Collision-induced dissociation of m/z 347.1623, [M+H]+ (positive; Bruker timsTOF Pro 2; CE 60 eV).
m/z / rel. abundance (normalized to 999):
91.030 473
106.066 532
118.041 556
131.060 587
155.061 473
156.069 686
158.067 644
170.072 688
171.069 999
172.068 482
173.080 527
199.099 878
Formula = C19H18N6O
Groups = pyridine, pyrazole
Smiles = n1oc(Cc2ccc(C)nc2)nc1-c1ccc(-n2nc(C)cc2C)nc1
